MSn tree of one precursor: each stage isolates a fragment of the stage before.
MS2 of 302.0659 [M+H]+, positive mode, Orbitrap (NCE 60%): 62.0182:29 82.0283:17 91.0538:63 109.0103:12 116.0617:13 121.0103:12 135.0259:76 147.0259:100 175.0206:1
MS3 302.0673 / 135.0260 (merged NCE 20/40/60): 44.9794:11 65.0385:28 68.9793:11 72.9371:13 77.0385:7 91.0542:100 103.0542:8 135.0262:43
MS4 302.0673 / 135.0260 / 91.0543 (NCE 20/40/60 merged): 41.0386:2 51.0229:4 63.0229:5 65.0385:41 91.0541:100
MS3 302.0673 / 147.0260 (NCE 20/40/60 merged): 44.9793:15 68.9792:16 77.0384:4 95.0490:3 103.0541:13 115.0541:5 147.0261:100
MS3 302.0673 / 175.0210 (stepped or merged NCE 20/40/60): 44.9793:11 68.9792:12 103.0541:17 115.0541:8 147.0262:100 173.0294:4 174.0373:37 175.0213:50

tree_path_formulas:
C16H16NOS2+, minus C8H9NOS gives C8H7S+, minus CS gives C7H7+
C16H16NOS2+, minus C7H9NOS gives C9H7S+
C16H16NOS2+, minus C6H9NS gives C10H7OS+
{"formula": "C16H15NOS2", "name": "3,3-bis(phenylsulfanyl)-2-pyrrolidinone", "smiles": "O=C1NCCC1(Sc1ccccc1)Sc1ccccc1"}
